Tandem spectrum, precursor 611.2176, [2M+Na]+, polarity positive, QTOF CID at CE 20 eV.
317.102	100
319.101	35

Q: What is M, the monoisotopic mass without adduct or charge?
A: 294.1135
Q: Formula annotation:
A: C15H19ClN2O2
Q: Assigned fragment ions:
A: 317.102 C15H19ClN2NaO2+
